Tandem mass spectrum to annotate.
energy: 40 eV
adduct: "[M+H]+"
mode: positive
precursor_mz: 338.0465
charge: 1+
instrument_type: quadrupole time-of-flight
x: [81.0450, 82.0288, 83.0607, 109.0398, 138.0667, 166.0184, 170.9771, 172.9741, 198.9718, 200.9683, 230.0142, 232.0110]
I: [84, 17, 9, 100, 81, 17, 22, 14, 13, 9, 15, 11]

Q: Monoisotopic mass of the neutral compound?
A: 337.0385
Q: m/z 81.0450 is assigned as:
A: C4H5N2+
Q: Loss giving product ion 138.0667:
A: C9H6Cl2O
Q: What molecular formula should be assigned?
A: C15H13Cl2N3O2
Q: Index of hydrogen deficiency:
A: 10
Q: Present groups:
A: amide, alcohol, benzene ring, aryl chloride
Q: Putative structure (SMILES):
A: CN(C(=O)c1ccnnc1)C1c2cc(Cl)cc(Cl)c2CC1O
